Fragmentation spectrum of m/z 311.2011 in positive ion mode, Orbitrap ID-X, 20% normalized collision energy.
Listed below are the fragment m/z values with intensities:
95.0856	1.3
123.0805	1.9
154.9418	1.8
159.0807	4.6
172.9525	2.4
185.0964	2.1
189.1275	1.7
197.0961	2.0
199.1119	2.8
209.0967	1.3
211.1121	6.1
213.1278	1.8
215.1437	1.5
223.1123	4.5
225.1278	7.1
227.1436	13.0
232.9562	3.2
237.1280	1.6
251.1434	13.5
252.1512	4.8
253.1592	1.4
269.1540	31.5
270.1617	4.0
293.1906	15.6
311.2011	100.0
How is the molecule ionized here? [M+H]+. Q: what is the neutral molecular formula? C21H26O2. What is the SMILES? C=CCC1(O)CCC2C3CCC4=CC(=O)CCC4=C3C=CC21C. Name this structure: Altrenogest.
